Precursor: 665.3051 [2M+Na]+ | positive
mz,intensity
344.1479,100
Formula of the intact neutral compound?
C17H23NO5
Fragment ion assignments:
344.1479 C17H23NNaO5+
Which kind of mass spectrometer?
Bruker timsTOF Pro 2
Energy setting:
20 eV
CCS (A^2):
243.6
